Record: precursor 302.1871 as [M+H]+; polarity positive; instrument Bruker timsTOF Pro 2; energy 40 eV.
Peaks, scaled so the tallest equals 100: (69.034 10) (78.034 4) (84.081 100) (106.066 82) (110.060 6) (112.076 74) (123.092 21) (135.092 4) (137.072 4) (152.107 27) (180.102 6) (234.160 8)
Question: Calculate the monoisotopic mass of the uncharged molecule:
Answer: 301.1790
Question: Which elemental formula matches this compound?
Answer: C17H23N3O2
Question: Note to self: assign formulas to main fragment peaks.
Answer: 112.076 C6H10NO+, 106.066 C7H8N+, 84.081 C5H10N+
Question: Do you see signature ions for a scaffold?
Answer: 84.081 = tetrahydropyridinium (piperidine type)
Question: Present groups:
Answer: amide, pyridine, piperidine
Question: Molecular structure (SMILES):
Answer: CC(NC(=O)C1CCCN(C(=O)C2CC2)C1)c1ccccn1
